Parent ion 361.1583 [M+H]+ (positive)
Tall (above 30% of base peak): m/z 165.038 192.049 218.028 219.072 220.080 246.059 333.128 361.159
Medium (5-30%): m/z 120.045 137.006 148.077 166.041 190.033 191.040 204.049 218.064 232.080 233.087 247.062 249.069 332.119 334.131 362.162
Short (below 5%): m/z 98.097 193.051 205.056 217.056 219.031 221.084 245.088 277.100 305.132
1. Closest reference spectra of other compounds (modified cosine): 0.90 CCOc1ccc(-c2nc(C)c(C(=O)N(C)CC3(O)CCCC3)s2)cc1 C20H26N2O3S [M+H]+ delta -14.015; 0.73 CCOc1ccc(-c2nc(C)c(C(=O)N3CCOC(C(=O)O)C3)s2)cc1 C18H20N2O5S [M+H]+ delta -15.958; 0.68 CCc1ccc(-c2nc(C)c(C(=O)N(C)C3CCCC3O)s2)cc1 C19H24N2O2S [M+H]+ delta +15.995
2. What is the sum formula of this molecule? C19H24N2O3S
3. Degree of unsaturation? 9
4. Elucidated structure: C(=O)(c1sc(-c2ccc(OCC)cc2)nc1C)N(C)CC(O)C1CC1
5. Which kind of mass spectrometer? Bruker timsTOF Pro 2
6. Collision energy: 40 eV
7. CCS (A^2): 194.3
